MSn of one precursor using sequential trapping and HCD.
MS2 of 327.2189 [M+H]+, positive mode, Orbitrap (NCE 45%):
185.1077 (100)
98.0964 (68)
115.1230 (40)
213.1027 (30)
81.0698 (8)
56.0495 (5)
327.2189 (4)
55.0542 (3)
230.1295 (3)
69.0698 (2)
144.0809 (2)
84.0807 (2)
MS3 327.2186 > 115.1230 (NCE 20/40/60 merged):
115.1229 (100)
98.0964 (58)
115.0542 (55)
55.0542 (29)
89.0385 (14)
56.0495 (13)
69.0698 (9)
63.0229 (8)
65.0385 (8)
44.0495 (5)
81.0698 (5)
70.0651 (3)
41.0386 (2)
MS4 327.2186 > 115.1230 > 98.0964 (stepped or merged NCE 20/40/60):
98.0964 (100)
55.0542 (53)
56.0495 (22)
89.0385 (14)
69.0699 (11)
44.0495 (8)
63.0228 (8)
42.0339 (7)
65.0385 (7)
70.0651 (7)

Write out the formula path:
C19H27N4O+ -(C13H12N2O)-> C6H15N2+ -(H3N)-> C6H12N+
1. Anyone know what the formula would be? C19H26N4O
2. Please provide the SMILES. c1cc(-n2nc(C)cc2C)ccc1CC(=O)N1CC(CN)CC1C
